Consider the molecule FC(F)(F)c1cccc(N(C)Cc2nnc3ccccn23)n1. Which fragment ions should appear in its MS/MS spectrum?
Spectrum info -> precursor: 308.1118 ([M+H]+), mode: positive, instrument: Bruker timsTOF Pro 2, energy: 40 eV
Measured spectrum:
# dominant (> 30 %)
189.064 [C8H8F3N2+]
# intermediate (5–30 %)
120.056 [C6H6N3+] 169.058 [C8H7F2N2+]
# minor (≤ 5 %)
128.031 [C6H4F2N+] 132.056 [C7H6N3+] 142.047 [C7H6F2N+] 149.051 [C8H6FN2+] 174.047
